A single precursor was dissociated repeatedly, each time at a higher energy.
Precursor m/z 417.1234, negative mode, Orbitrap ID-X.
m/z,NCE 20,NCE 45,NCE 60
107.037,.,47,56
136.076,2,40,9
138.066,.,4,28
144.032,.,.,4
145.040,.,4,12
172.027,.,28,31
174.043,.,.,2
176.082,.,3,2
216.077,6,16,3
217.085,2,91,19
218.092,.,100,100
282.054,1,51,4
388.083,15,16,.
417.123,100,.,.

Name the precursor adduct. [M-H]-
Deduce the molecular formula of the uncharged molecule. C19H22N4O5S
Deduced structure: c1(OCC)ccc(NS(=O)(=O)c2cc(-c3[nH]ncc3C(=O)N(C)C)oc2C)cc1
Chemical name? 5-{4-[(4-ETHOXYPHENYL)SULFAMOYL]-5-METHYLFURAN-2-YL}-N,N-DIMETHYL-1H-PYRAZOLE-4-CARBOXAMIDE
